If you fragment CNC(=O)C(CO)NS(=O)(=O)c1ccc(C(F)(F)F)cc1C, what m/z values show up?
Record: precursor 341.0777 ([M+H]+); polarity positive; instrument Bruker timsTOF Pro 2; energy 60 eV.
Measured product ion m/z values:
83.0304 : 5, 99.0241 : 5, 109.0455 : 100, 119.0302 : 16, 139.0358 : 14 C8H5F2+, 147.0363 : 3, 159.0079 : 5, 159.0425 : 88
